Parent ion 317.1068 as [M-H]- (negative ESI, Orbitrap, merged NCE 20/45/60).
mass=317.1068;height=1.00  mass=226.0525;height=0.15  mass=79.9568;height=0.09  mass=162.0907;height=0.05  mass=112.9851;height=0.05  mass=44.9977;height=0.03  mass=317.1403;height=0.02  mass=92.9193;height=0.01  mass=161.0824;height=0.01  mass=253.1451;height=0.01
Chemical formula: C15H18N4O2S. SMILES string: O=S(=O)(Cc1ccccc1)Nc1cnc(N2CCCC2)nc1.
